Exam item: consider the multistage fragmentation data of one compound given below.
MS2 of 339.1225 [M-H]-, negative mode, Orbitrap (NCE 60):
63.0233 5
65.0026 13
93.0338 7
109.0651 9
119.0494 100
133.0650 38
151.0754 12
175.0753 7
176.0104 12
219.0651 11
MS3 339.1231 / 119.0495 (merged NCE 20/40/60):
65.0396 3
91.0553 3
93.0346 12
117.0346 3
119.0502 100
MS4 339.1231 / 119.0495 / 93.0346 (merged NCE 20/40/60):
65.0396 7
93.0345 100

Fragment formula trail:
C20H19O5-, minus C12H12O4 gives C8H7O-, minus C2H2 gives C6H5O-
{"formula": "C20H20O5", "np_class": "Shikimates and Phenylpropanoids / Flavonoids / Flavanones", "smiles": "CC(C)=CCc1c(O)cc(O)c2c1OC(c1ccc(O)cc1)CC2=O", "name": "8-Prenylnaringenin"}
